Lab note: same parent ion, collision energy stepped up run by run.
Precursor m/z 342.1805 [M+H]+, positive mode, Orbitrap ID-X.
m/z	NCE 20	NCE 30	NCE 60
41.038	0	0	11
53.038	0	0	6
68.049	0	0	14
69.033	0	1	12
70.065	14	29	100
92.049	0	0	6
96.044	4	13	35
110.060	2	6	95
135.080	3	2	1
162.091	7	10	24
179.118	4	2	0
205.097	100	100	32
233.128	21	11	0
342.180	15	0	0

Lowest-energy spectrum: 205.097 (C11H13N2O2+) on top. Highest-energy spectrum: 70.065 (C4H8N+) on top.
FORMULA: C19H23N3O3
SMILES: CCOc1ccccc1NC(=O)N1CCC(Oc2ccc(C)cn2)C1
